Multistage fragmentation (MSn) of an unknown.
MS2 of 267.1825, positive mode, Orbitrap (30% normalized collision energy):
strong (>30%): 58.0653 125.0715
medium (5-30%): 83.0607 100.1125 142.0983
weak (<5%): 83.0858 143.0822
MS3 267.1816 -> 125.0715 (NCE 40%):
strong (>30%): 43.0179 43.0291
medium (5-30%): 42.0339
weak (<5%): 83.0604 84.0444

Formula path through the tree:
C13H23N4O2+ -(C7H14N2O)-> C6H9N2O+
1. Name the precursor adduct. [M+H]+
2. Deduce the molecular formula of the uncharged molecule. C13H22N4O2
3. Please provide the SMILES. Cc1nc(C(C)(C)NC(=O)NCC2CCCC2)no1
